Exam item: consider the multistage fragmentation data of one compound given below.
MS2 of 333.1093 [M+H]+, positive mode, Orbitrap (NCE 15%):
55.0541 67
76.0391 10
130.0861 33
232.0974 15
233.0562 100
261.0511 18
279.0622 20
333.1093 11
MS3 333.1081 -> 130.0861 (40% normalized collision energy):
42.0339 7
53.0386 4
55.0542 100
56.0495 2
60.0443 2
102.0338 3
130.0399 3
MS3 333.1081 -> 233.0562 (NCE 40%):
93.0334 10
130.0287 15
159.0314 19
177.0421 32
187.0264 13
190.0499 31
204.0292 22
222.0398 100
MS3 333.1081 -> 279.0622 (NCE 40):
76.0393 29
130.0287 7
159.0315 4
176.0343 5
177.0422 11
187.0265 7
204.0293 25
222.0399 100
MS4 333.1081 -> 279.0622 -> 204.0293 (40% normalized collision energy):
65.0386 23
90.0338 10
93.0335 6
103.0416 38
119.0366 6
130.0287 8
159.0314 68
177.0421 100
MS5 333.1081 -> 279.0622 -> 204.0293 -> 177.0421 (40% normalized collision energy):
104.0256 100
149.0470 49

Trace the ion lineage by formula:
C16H17N2O6+ -(C5H8O2)-> C11H9N2O4+
C16H17N2O6+ -(C4H6)-> C12H11N2O6+ -(C2H5NO2)-> C10H6NO4+
{"formula": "C16H16N2O6", "smiles": "O=C(O)CNC(=O)c1c(O)c2ccccc2n(OCC2CC2)c1=O", "name": "Desidustat"}
